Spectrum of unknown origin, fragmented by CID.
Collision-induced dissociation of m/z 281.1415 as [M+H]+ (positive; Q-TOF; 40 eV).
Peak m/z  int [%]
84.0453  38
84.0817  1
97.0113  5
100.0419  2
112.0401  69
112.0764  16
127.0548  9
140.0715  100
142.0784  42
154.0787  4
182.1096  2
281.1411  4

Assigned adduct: [M+H]+. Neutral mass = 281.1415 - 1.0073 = 280.1342 Da.
Accurate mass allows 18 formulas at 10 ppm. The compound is C13H17FN4O2 (+2.4 ppm, 7 rings plus double bonds).
Reading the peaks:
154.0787 C7H9FN3+, loss of C6H9NO2
142.0784 C6H9FN3+, loss of C7H9NO2
140.0715 C7H10NO2+, loss of C6H8FN3
112.0764 C6H10NO+, loss of C7H8FN3O
112.0401 C5H6NO2+, loss of C8H12FN3
84.0453 C4H6NO+, loss of C9H12FN3O
Fragment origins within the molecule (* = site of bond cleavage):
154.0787 *CNc1ncnc(CC)c1F
142.0784 *Nc1ncnc(CC)c1F
140.0715 *CCCN1C(=O)CCC1=O
112.0401 *CN1C(=O)CCC1=O
Spectrum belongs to 1-{3-[(6-ethyl-5-fluoropyrimidin-4-yl)amino]propyl}pyrrolidine-2,5-dione (C13H17FN4O2); structure given as CCc1ncnc(NCCCN2C(=O)CCC2=O)c1F.
